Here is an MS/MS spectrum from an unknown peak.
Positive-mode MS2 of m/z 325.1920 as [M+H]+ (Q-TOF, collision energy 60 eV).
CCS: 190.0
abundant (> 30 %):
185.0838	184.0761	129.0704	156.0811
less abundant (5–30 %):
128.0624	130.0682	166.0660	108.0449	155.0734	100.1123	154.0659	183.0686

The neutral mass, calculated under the [M+H]+ assumption, is 325.1920 - 1.0073 = 324.1847 Da.
10 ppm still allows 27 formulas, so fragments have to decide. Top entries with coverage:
C20H24N2O2 +2.9 ppm, 96%
C15H25ClN6 +5.6 ppm, 78%
C13H21FN8O +7.7 ppm, 67%
Chosen: C20H24N2O2. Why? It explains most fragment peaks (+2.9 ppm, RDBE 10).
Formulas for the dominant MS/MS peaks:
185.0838 C12H11NO+, loss of C8H14NO
184.0761 C12H10NO+, loss of C8H15NO
166.0660 C12H8N+, loss of C8H17NO2
156.0811 C11H10N+, loss of C9H15NO2
108.0449 C6H6NO+, loss of C14H19NO
Which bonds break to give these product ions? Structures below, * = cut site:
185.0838 *Oc1ccc(Nc2ccccc2)cc1
184.0761 *Oc1ccc(Nc2ccccc2)cc1
166.0660 *c1ccc(Nc2ccccc2)cc1
108.0449 *Nc1ccc(O*)cc1
Structure: O=C(COc1ccc(Nc2ccccc2)cc1)N1CCC(C)CC1 (C20H24N2O2).
